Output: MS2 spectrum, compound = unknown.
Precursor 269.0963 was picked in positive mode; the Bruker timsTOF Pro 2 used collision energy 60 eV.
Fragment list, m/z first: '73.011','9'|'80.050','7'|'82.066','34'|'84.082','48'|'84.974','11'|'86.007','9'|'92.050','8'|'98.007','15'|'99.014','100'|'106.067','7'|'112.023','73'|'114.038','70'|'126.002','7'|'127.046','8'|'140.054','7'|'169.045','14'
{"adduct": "[M+H]+", "formula": "C12H16N2O3S", "smiles": "CCc1ncc(C(=O)N2CCC(C)(C(=O)O)C2)s1"}
